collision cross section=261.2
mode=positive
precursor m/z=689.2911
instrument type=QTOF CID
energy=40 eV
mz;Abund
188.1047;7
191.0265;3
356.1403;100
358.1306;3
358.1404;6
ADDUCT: [2M+Na]+
FORMULA: C17H23N3O2S
SMILES: Cc1nc(CNC(=O)NCc2ccccc2OC(C)C)sc1C
